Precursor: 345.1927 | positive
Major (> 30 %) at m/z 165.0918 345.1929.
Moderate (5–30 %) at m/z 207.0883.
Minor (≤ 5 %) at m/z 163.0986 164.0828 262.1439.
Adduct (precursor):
[M+H]+
Possible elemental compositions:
C18H24N4O3 (+1.7 ppm), C15H31ClF2N2S (-3.0 ppm), C14H28F3N2O2P (+4.0 ppm), C17H28O7 (+5.6 ppm), C13H30FN2O5P (-6.4 ppm); 43 CHNOPSFCl formulas within 10 ppm
What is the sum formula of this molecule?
C18H24N4O3
Peak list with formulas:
207.0883 C9H11N4O2+; 165.0918 C10H13O2+; 163.0986 C8H11N4+
Degrees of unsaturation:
9
Output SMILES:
Cc1oc(C(C)(C)C)cc1C(=O)N1CCC(C(=O)Nc2cn[nH]c2)C1
Common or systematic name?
1-(5-tert-butyl-2-methylfuran-3-carbonyl)-N-(1H-pyrazol-4-yl)pyrrolidine-3-carboxamide
Instrument:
Bruker timsTOF Pro 2
CE:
20 eV
Collision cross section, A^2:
193.1
